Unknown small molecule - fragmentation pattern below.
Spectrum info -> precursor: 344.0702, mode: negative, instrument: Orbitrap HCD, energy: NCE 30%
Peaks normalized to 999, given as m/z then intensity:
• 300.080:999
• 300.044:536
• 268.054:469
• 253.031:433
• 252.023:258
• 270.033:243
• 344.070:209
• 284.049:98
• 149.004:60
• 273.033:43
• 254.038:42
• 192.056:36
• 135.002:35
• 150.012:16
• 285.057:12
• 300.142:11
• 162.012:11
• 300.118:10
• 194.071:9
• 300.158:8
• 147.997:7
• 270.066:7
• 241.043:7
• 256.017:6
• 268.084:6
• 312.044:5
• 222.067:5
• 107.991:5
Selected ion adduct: [M-H]-. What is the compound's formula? C16H15N3O4S. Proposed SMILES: COc1cc(OC)ccc1CNc1ncnc2c(C(=O)O)csc12.
